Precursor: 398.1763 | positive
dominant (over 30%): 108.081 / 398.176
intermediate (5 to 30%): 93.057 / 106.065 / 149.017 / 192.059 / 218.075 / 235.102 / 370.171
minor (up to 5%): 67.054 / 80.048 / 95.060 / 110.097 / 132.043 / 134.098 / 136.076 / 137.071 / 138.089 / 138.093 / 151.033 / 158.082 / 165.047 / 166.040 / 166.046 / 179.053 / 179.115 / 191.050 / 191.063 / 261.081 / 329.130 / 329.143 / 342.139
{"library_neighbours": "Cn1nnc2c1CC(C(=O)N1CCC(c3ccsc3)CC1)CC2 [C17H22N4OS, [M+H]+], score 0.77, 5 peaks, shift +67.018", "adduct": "[M+H]+", "formula": "C19H23N7OS", "smiles": "c1(N2CCN(C(=O)C3CCc4nnn(C)c4C3)CC2)ncnc2sc(C)cc12", "instrument": "Bruker timsTOF Pro 2", "collision_energy": "20/40/60 eV combined", "ccs": "259.1"}
